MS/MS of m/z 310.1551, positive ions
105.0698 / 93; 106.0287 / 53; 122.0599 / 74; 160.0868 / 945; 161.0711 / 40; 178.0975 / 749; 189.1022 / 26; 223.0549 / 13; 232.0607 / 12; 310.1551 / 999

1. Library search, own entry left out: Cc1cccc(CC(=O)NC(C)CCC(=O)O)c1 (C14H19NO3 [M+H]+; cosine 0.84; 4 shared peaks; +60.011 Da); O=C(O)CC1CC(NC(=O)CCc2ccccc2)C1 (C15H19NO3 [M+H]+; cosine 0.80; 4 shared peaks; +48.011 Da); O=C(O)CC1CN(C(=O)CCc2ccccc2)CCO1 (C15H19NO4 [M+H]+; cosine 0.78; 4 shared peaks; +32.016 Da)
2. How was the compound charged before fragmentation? [M+H]+
3. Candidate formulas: C18H19N3O2 (+0.3 ppm), C10H20F5N3O2 (+0.8 ppm), C12H25Cl2N5 (-2.8 ppm), C13H19F4N3O (+4.5 ppm); 13 CHNOPSFCl formulas within 5 ppm
4. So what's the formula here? C18H19N3O2
5. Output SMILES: CC1=NN(C(=O)Cc2ccc(C)cc2)C(O)(c2cccnc2)C1
6. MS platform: Orbitrap ID-X
7. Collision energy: 20% (normalized)
